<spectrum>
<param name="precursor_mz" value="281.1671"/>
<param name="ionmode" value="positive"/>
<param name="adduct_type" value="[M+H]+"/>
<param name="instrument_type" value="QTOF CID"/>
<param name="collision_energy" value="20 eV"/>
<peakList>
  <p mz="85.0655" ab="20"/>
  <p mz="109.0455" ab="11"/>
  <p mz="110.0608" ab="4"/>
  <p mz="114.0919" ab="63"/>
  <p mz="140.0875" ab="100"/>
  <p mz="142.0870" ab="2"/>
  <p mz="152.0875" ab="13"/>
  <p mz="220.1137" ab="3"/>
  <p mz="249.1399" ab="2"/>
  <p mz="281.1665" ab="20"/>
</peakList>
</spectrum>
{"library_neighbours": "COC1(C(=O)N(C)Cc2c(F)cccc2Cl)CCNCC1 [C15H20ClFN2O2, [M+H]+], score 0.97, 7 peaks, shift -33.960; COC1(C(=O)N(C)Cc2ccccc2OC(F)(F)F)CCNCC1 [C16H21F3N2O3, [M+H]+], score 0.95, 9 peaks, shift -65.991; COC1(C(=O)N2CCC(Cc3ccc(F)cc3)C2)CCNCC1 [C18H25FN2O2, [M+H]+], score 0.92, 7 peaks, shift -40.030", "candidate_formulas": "C13H26FO3P (-1.9 ppm), C15H21FN2O2 (+4.0 ppm), C10H22ClFN6 (+7.0 ppm), C18H20N2O (+8.1 ppm); 14 CHNOPSFCl formulas within 10 ppm", "formula": "C15H21FN2O2", "fragments": "152.0875 C9H11FN+, 140.0875 C8H11FN+, 114.0919 C6H12NO+, 109.0455 C7H6F+, 85.0655 C5H9O+", "diagnostic_ions": "109.0455 = fluorobenzyl", "groups": "amide; methoxy; secondary amine; benzene ring; piperidine; aryl fluoride", "name": "N-[(2-fluorophenyl)methyl]-4-methoxy-N-methylpiperidine-4-carboxamide", "smiles": "COC1(C(=O)N(C)Cc2ccccc2F)CCNCC1"}
